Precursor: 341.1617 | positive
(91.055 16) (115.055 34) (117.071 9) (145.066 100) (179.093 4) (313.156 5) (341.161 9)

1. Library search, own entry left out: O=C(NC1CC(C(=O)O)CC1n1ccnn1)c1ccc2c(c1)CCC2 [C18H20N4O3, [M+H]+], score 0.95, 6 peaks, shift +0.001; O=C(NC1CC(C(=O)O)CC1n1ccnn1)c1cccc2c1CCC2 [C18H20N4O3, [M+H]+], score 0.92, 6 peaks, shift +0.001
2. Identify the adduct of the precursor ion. [M+H]+
3. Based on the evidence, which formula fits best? C18H20N4O3
4. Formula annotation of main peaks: 145.066 C10H9O+, 115.055 C9H7+, 91.055 C7H7+
5. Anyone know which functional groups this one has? carboxylic acid; amide; benzene ring
6. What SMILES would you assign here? O=C(NC1CC(C(=O)O)CC1n1ccnn1)c1ccc(C2CC2)cc1
7. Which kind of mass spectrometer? Bruker timsTOF Pro 2
8. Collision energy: stepped 20/40/60 eV
9. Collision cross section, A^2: 182.5
